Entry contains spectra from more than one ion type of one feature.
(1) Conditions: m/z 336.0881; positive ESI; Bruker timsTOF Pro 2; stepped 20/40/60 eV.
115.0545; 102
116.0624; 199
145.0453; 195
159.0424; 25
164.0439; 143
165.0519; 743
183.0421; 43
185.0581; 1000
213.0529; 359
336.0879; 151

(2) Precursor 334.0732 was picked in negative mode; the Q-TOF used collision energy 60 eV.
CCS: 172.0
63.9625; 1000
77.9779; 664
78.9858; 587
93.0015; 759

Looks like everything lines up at 335.0808 from 336.0881 as [M+H]+, 335.0805 from 334.0732 as [M-H]- neutral.
What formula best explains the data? C14H16F3NO3S. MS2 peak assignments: from the [M+H]+ precursor, 213.0529 C11H8F3O+, 185.0581 C10H8F3+, 145.0453 C10H6F+, 116.0624 C9H8+, 115.0545 C9H7+. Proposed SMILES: CS(=O)(=O)CCNC(=O)C1(c2cccc(C(F)(F)F)c2)CC1.
